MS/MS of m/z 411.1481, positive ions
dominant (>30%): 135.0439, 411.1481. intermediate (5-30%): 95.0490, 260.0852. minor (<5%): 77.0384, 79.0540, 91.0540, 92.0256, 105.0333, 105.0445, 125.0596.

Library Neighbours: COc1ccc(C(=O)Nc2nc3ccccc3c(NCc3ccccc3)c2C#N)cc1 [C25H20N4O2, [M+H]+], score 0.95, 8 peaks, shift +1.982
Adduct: [M+H]+
Formula: C21H22N4O3S
Fragments: 260.0852 C13H14N3OS+; 135.0439 C8H7O2+; 95.0490 C6H7O+
Smiles: CCn1c(CNC(=O)c2ccc(OC)cc2)nnc1SCC(=O)c1ccccc1
Instrument: Orbitrap ID-X
Collision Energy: merged NCE 20/30/60
